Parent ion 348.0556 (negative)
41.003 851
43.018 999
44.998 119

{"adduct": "[M+HCOO]-", "neutral_mass": "303.0577", "formula": "C12H14FNO5S", "fragments": "44.998 CHO2-; 43.018 C2H3O-; 41.003 C2HO-", "groups": "carboxylic acid, sulfonamide, benzene ring, morpholine, aryl fluoride", "smiles": "Cc1cccc(S(=O)(=O)N2CCOC(C(=O)O)C2)c1F", "name": "4-(2-fluoro-3-methylbenzenesulfonyl)morpholine-2-carboxylic acid", "instrument": "Orbitrap ID-X", "collision_energy": "NCE 60"}
